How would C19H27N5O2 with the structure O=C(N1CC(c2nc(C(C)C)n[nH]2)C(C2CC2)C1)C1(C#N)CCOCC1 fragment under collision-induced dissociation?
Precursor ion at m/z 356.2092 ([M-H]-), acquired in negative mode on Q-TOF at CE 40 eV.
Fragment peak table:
217.1457|100 [C12H17N4-] 190.1351|60 [C11H16N3-] 356.2116|39 [C19H26N5O2-] 176.1192|19 [C10H14N3-] 219.1618|18 [C12H19N4-] 110.0607|16 [C6H8NO-] 245.1414|15 [C13H17N4O-] 123.0799|13 [C8H11O-] 244.1587|8 [C13H18N5-] 188.1065|8 [C12H14NO-] 108.0459|8 [C6H6NO-] 329.1987|5 [C18H25N4O2-] 215.1292|5 [C12H15N4-] 299.1883|4 [C17H23N4O-] 202.1338|2 [C12H16N3-]
